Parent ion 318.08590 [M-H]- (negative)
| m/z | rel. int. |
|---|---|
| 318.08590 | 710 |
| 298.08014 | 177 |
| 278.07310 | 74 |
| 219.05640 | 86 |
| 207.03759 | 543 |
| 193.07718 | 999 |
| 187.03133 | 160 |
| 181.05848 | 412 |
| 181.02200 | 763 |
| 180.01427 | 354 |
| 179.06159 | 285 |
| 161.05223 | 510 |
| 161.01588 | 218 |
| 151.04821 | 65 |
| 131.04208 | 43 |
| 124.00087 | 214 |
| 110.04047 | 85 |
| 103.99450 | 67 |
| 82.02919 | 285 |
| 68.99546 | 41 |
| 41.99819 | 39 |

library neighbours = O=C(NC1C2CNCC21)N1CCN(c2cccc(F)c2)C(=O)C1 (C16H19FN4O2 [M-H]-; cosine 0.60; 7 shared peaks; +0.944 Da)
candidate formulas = C14H9N9O (+0.5 ppm), C8H14ClF4N7 (-1.1 ppm), C19H11F2N3 (+3.4 ppm), C13H22ClN3S2 (-3.7 ppm), C13H13F4N3O2 (-3.8 ppm); 30 CHNOPSFCl formulas within 5 ppm
formula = C13H13F4N3O2
groups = amide; urea; benzene ring; trifluoromethyl; aryl fluoride
smiles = O=C(CN1CCN(c2ccc(F)cc2)C1=O)NCC(F)(F)F
instrument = Orbitrap ID-X
collision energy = NCE 30%
